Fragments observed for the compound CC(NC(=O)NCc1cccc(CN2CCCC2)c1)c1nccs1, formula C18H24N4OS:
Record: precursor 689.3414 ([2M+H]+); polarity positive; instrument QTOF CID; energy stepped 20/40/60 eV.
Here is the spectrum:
mz <- c(105.0707, 112.0224, 129.0495, 155.0290, 191.1574, 217.1341, 345.1749)
h <- c(0.02, 0.19, 0.18, 0.04, 0.02, 0.19, 1.00)
Collision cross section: 244.8
